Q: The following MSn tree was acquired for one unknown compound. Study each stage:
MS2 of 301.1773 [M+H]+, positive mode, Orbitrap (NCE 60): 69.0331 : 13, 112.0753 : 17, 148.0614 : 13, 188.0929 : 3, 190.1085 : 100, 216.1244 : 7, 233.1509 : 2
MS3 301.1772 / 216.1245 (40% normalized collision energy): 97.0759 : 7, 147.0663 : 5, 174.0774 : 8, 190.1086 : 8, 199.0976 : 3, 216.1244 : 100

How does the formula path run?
C15H21N6O+, minus C4H7NO gives C11H14N5+
1. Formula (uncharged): C15H20N6O
2. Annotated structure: O=C(NCCn1ncc2c(N3CCCC3)ncnc21)C1CC1
